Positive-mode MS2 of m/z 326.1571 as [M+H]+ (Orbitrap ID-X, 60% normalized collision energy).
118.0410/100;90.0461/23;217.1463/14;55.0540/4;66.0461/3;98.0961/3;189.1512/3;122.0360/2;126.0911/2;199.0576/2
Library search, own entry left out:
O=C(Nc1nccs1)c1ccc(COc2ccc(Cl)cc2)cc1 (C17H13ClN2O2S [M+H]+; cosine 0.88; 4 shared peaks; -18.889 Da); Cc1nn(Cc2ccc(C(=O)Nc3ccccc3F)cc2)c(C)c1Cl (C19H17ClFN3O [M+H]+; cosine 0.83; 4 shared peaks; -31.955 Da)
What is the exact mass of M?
325.1500
Formula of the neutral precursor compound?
C20H23NOS
Determine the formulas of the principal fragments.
217.1463 C14H19NO+; 118.0410 C8H6O+; 90.0461 C7H6+; 66.0461 C5H6+; 55.0540 C4H7+
Based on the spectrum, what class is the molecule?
Benzenoids > Benzene and substituted derivatives > Benzoic acids and derivatives
Annotated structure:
O=C(c1ccc(CSc2ccccc2)cc1)N1CCCCCC1
Name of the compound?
1-azepanyl-[4-[(phenylthio)methyl]phenyl]methanone
